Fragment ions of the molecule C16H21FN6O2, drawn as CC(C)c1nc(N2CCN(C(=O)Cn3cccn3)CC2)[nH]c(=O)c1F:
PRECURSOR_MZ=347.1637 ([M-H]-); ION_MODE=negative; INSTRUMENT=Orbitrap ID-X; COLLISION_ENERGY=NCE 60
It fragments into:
High, 30-100% | 41.9981 [CNO-]	196.0884	239.1306
Mid, 5-30% | 67.0296 [C3H3N2-]	124.0510 [C5H6N3O-]	170.0728	194.0728	222.1040
Low, 0-5% | 156.0812	213.1150 [C12H13N4-]
